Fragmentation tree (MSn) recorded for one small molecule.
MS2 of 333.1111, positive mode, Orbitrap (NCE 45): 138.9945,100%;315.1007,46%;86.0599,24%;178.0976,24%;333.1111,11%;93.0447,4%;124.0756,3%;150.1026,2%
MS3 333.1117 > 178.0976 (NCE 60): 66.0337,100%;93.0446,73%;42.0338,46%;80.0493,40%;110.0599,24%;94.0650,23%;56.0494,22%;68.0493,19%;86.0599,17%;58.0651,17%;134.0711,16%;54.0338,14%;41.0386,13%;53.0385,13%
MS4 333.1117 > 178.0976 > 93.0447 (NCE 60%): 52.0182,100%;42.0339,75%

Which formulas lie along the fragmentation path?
C16H18ClN4O2+ -(C7H6ClNO)-> C9H12N3O+ -(C4H7NO)-> C5H5N2+
1. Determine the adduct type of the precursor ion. [M+H]+
2. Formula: C16H17ClN4O2
3. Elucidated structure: O=C(NCc1nccc(N2CCOCC2)n1)c1ccccc1Cl
